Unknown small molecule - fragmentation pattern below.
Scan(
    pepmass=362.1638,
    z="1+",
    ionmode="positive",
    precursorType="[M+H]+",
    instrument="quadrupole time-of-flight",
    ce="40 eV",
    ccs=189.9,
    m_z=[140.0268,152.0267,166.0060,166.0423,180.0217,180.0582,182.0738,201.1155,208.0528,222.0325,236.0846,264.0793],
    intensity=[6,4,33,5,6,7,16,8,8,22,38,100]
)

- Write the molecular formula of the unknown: C19H24ClN3O2
- Name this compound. 3-(3-tert-butyl-1,2,4-oxadiazol-5-yl)-1-(6-chloro-2,3,4,5-tetrahydro-1H-1-benzazepin-1-yl)propan-1-one
- Assigned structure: CC(C)(C)c1noc(CCC(=O)N2CCCCc3c(Cl)cccc32)n1
